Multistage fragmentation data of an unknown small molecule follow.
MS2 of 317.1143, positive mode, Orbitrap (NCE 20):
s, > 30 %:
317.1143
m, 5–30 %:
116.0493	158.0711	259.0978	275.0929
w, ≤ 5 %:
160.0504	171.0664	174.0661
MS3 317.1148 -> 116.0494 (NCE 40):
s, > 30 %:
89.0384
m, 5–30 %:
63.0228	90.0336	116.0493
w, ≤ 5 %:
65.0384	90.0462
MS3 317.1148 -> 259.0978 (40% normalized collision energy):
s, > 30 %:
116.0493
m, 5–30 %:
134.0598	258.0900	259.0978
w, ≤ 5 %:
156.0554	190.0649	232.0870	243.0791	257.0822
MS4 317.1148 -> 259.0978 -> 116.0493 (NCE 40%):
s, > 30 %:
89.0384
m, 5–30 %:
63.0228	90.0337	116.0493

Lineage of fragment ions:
C17H13N6O+ -(C9H7N5O)-> C8H6N+
C17H13N6O+ -(CH2N2O)-> C16H11N4+ -(C8H5N3)-> C8H6N+
{"adduct": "[M+H]+", "formula": "C17H12N6O", "smiles": "N#Cc1ccccc1Cn1c(-c2nonc2N)nc2ccccc21"}
